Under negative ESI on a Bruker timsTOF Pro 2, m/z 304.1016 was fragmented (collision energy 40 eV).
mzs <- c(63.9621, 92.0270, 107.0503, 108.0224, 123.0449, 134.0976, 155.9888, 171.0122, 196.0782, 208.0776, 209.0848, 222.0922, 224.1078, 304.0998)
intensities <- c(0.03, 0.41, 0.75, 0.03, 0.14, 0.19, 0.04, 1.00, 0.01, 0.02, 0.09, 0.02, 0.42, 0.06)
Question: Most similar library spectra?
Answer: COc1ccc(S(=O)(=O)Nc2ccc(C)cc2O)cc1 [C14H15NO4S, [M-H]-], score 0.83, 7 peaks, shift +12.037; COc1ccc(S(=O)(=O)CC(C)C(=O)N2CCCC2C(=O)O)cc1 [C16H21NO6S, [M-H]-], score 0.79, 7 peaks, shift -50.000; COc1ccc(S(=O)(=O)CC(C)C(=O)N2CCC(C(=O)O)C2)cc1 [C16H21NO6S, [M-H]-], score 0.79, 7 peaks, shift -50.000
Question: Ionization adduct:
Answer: [M-H]-
Question: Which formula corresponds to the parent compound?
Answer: C16H19NO3S
Question: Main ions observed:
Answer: 171.0122 C7H7O3S-; 107.0503 C7H7O-; 92.0270 C6H4O-
Question: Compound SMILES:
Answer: CCc1cccc(C)c1NS(=O)(=O)c1cccc(OC)c1
